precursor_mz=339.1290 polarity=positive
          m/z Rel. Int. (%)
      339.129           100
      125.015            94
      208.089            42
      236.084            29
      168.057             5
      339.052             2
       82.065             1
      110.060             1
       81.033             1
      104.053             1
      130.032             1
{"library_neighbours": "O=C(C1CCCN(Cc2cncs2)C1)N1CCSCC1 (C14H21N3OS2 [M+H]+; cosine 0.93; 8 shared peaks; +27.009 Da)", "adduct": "[M+H]+", "formula": "C17H23ClN2OS", "fragments": "236.084 C13H15ClNO+, 208.089 C12H15ClN+, 168.057 C9H11ClN+, 125.015 C7H6Cl+", "diagnostic_ions": "125.015 = chlorobenzyl", "smiles": "O=C(C1CCCN(Cc2ccccc2Cl)C1)N1CCSCC1", "instrument": "Orbitrap ID-X", "collision_energy": "merged NCE 20/45/60"}
